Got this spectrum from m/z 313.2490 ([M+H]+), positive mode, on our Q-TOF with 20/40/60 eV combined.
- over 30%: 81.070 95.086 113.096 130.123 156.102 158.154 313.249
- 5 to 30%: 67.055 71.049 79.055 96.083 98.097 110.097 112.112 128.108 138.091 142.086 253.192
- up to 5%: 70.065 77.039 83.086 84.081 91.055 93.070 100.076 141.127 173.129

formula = C17H32N2O3
smiles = CCC1(CO)CCCN1C(=O)NC1CCC(OC(C)C)CC1
